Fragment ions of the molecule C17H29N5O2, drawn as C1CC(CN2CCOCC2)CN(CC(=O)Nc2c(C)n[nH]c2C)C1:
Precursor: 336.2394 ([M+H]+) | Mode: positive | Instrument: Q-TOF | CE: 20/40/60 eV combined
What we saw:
strong (>30%): 100.076 124.088 336.240
medium (5-30%): 110.097 195.125 249.172
weak (<5%): 70.066
Collision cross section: 180.3
